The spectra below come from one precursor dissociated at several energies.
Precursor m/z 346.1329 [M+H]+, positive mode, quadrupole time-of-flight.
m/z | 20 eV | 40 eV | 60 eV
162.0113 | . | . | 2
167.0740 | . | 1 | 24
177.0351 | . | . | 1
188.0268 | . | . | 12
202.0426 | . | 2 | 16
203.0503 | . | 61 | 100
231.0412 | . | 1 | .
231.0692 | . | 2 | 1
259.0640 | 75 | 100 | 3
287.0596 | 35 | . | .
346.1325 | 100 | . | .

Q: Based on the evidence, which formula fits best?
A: C18H20ClN3O2
Q: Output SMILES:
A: CCN(C)C(=O)CNC(=O)c1cc(C2CC2)nc2ccc(Cl)cc12
Q: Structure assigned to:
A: 2-[(6-chloro-2-cyclopropylquinolin-4-yl)formamido]-N-ethyl-N-methylacetamide
